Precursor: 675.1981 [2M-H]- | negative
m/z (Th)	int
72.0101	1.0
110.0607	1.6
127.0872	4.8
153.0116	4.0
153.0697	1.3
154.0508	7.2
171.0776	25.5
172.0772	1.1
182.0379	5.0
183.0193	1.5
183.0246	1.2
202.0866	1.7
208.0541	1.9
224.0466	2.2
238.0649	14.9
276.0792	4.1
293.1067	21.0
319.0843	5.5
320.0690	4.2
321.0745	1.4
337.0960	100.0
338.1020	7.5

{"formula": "C16H19ClN2O4", "smiles": "O=C(NCc1cc(Cl)cc2c1OCC2)C1CCC(C(=O)O)NC1", "instrument": "Bruker timsTOF Pro 2", "collision_energy": "60 eV", "ccs": "255.0"}
